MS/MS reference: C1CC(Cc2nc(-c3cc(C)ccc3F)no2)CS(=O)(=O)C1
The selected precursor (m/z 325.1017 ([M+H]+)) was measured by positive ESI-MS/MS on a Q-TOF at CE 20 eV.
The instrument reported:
175.0431 100
147.0482 41
325.1018 32
151.0676 9
